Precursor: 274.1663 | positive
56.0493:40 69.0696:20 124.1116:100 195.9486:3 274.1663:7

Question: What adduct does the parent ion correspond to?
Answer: [M+H]+
Question: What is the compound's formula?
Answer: C14H19N5O
Question: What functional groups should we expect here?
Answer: tertiary amine, pyrazole
Question: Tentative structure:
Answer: Cn1ccc(-c2noc(C3CCN3C3CCCC3)n2)n1
Question: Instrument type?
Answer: Orbitrap ID-X
Question: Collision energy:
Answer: stepped or merged NCE 15/20/60
